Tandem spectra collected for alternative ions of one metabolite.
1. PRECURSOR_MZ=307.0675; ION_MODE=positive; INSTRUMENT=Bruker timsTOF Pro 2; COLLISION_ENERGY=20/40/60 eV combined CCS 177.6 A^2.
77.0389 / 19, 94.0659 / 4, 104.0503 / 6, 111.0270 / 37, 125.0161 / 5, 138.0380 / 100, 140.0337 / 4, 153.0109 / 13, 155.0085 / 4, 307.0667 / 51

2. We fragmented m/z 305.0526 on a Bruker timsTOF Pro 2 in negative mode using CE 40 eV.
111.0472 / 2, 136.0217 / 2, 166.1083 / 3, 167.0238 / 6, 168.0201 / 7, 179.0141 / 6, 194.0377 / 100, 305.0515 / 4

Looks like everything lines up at 306.0602 from 307.0675 as [M+H]+, 306.0599 from 305.0526 as [M-H]- neutral.
Question: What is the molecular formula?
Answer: C15H15ClN2OS
Question: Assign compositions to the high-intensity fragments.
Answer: from the [M+H]+ precursor, 153.0109 C8H6ClO+, 138.0380 C7H8NS+, 111.0270 C6H7S+, 104.0503 C7H6N+, 77.0389 C6H5+
Question: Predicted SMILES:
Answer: Cc1cc(Cl)cc(C(=O)NC2CCc3ncsc3C2)c1
